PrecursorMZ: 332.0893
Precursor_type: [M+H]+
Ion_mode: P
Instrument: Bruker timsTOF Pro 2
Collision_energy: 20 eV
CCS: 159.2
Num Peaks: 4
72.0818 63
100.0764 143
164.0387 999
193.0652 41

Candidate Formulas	C14H18ClNO6 (-0.7 ppm), C10H16F3N3O4S (+2.0 ppm), C14H19FNO3PS (+3.9 ppm); 70 CHNOPSFCl formulas within 10 ppm
Formula	C10H16F3N3O4S
Fragments	164.0387 C5H10NO3S+, 100.0764 C5H10NO+, 72.0818 C4H10N+
Smiles	S(=O)(=O)(C(C)C(=O)N(C)C)N1CC(=O)N(CC(F)(F)F)C1
